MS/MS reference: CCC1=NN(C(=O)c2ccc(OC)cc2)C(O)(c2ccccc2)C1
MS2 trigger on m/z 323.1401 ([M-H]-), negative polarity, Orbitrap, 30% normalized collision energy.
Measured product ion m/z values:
41.9980 [0.087] = CNO-
119.0496 [0.463] = C8H7O-
120.0448 [0.027] = C7H6NO-
121.0289 [0.096] = C7H5O2-
150.0553 [1.000] = C8H8NO2-
151.0392 [0.220]
165.0661 [0.100]
171.0920 [0.084] = C11H11N2-
189.0661 [0.072] = C10H9N2O2-
203.0818 [0.032] = C11H11N2O2-
305.1289 [0.039] = C19H17N2O2-
323.1393 [0.391] = C19H19N2O3-
